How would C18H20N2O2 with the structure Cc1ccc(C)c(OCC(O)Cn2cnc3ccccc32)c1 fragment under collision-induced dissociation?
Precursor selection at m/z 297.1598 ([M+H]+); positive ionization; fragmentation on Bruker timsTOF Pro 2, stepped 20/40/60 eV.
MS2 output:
77.039	52	C6H5+
79.054	29	C6H7+
92.050	33
105.071	83	C8H9+
119.061	253	C7H7N2+
131.061	625	C8H7N2+
132.069	548	C8H8N2+
135.081	31	C9H11O+
159.092	178	C10H11N2+
161.097	32	C11H13O+
175.087	42	C10H11N2O+
297.160	999	C18H21N2O2+
CCS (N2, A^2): 172.0
